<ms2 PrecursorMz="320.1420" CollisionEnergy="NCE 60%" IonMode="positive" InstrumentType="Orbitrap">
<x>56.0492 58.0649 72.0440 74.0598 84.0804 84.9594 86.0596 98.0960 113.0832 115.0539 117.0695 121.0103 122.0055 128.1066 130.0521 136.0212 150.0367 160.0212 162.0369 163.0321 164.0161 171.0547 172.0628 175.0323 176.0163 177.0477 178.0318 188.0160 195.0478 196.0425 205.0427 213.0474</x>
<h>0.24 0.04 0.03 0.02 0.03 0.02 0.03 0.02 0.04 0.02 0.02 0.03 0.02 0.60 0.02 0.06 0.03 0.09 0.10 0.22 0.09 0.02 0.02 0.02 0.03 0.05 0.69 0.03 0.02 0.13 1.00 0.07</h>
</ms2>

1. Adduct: [M+H]+
2. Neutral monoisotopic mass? 319.1354
3. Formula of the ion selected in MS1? C16H22N3O2S+
4. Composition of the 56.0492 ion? C3H6N+
5. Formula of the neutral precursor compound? C16H21N3O2S
6. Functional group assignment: tertiary amine; morpholine; thiophene; pyrimidine
7. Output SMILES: CC1OCCN(Cc2nc3sc4c(c3c(=O)[nH]2)CCC4)C1C
